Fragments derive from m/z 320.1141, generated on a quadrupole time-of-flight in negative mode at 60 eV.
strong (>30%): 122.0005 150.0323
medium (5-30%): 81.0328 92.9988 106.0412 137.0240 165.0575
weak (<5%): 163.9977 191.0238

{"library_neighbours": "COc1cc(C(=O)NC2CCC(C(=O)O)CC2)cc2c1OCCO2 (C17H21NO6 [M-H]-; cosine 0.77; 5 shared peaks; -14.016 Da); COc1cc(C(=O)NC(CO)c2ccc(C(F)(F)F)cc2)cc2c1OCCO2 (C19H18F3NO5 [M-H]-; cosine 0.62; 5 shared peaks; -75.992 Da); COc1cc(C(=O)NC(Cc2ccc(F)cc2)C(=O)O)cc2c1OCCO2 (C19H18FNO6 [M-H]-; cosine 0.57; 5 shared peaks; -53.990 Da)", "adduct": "[M-H]-", "formula": "C16H19NO6", "smiles": "COc1cc(C(=O)N2CCCC(C(=O)O)C2)cc2c1OCCO2", "name": "1-(8-methoxy-2,3-dihydro-1,4-benzodioxine-6-carbonyl)piperidine-3-carboxylic acid"}
